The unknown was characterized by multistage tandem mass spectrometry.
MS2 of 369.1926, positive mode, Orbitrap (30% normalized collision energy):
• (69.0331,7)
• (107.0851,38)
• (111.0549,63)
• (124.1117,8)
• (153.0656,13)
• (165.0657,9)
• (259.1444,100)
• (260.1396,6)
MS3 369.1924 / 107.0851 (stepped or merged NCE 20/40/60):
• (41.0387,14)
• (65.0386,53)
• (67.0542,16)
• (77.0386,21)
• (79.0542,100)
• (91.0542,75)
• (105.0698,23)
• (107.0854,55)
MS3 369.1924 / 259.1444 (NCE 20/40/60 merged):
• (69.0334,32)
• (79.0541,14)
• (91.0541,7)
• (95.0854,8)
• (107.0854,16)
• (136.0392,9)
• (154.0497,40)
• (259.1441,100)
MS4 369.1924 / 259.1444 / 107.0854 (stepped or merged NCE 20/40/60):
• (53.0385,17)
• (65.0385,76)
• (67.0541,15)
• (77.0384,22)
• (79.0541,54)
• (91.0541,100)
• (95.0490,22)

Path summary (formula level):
C20H25N4O3+, minus C12H14N4O3 gives C8H11+
C20H25N4O3+, minus C5H6N2O gives C15H19N2O2+, minus C7H8N2O2 gives C8H11+
adduct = [M+H]+
formula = C20H24N4O3
smiles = Cc1cnc(OCC23CCCC2CN(C(=O)c2cc(C4CC4)on2)C3)nc1
